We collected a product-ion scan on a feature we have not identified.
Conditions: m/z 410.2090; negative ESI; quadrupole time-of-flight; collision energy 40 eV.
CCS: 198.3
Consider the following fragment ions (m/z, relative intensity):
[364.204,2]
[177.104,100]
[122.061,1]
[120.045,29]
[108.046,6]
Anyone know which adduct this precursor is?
[M+HCOO]-
Anyone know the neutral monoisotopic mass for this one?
365.2103
Precursor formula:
C23H28N3O4-
Annotate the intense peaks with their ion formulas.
177.104 C10H13N2O-, 120.045 C7H6NO-, 108.046 C6H6NO-
Which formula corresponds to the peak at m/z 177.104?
C10H13N2O-
Proposed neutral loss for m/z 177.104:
C13H15NO3
What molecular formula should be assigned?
C22H27N3O2
RDBE:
11
Detected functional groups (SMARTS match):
phenol, aniline nitrogen, urea, benzene ring, piperazine
Give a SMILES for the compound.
O=C(NCC1CC(c2ccccc2)C1)N1CCN(c2cccc(O)c2)CC1
